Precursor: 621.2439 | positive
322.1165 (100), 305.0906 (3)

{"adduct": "[2M+Na]+", "neutral_mass": "299.1270", "formula": "C16H17N3O3", "instrument": "Bruker timsTOF Pro 2", "collision_energy": "20/40/60 eV combined", "ccs": "257.6"}
